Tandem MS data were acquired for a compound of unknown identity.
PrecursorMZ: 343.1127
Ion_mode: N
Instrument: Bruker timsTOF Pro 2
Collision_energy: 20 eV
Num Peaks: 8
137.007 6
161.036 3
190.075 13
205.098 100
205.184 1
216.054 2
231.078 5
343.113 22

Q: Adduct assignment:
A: [M-H]-
Q: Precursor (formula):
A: C18H19N2O3S-
Q: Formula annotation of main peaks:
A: 231.078 C12H11N2O3-; 205.098 C11H13N2O2-; 190.075 C10H10N2O2-; 137.007 C7H5OS-
Q: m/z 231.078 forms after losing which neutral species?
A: C6H8S
Q: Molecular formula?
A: C18H20N2O3S
Q: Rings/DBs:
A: 10
Q: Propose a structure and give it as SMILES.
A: C(=O)(Cc1ccc(C)s1)Nc1ccc(OC)cc1C(=O)NC1CC1
Q: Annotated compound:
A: N-cyclopropyl-5-methoxy-2-[2-(5-methylthiophen-2-yl)acetamido]benzamide
